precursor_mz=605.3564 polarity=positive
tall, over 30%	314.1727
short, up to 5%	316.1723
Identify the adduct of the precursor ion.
[2M+Na]+
Deduce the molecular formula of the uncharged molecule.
C17H25NO3
Determine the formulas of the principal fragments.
314.1727 C17H25NNaO3+
Which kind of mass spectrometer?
Bruker timsTOF Pro 2
Collision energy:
40 eV
CCS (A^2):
239.1
